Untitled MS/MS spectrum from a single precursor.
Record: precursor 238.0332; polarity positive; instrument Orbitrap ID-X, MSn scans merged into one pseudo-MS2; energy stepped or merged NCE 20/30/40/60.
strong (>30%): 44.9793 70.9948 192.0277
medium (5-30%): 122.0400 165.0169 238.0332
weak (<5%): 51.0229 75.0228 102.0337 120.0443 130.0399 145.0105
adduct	[M+H]+
formula	C11H8FNO2S
smiles	O=C(O)Cc1csc(-c2ccccc2F)n1
